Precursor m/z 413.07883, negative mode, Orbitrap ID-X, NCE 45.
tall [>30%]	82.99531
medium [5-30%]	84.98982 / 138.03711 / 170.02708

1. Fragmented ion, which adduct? [M-H]-
2. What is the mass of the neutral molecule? 414.0861
3. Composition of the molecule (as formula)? C18H17F3N2O4S
4. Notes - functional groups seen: amide, lactam, benzene ring, morpholine, thiophene, trifluoromethyl
5. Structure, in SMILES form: O=C(NCc1ccc(OC(F)(F)F)cc1)C1COCC(=O)N1Cc1cccs1
